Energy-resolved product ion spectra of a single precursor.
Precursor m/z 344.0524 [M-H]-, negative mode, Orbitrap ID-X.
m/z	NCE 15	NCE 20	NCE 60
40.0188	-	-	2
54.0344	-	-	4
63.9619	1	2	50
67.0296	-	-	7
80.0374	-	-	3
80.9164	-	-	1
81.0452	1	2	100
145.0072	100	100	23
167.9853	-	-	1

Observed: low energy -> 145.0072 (C4H5N2O2S-) base peak; high energy -> 81.0452 (C4H5N2-) base peak.
Question: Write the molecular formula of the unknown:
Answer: C13H13F2N3O4S
Question: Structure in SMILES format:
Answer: n1(C)cnc(S(=O)(=O)N(C)C(C(=O)O)c2c(F)cccc2F)c1
